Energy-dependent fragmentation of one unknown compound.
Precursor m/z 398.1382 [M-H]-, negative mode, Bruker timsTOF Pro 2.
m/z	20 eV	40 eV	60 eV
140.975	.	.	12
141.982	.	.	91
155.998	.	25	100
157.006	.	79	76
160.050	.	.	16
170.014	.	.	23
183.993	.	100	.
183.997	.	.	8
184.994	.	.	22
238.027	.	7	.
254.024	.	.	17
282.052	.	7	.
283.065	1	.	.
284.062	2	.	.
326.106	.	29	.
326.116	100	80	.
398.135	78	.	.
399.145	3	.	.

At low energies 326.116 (C16H21ClNO4-) dominates the spectrum; 155.998 (C7H5ClO2-) does so at high energies.
- Interpreted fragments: 326.116 C16H21ClNO4-; 183.993 C8H5ClO3-; 170.014 C8H7ClO2-; 157.006 C7H6ClO2-; 155.998 C7H5ClO2-
- What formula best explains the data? C19H26ClNO6
- Compound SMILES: c1c(C(=O)N(CCC(=O)O)C2CCOCC2)cc(Cl)c(OC(C)C)c1OC
